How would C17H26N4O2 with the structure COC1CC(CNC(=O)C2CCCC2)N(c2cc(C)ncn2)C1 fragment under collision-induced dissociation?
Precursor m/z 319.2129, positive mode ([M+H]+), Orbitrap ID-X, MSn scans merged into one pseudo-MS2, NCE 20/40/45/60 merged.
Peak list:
```
• 174.103 → 100
• 134.071 → 68
• 206.129 → 59
• 223.155 → 56
• 166.097 → 42
• 110.071 → 34
• 107.060 → 22
• 82.065 → 15
• 147.092 → 12
• 146.071 → 11
• 65.039 → 10
• 319.213 → 10
• 42.034 → 9
• 151.074 → 8
• 94.053 → 8
• 66.034 → 8
• 67.042 → 7
• 80.049 → 6
• 119.060 → 6
• 122.071 → 6
```
